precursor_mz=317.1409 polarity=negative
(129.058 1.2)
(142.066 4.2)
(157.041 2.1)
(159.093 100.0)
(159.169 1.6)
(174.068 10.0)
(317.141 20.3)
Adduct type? [M-H]-. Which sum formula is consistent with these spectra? C19H18N4O. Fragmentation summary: 174.068 C9H8N3O-, 159.093 C10H11N2-, 142.066 C10H8N-. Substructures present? nitrile, urea, benzene ring, indole. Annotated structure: N#Cc1ccc(CNC(=O)NCCc2cccc3[nH]ccc23)cc1. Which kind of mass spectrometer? Bruker timsTOF Pro 2. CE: 20 eV. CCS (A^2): 173.2.
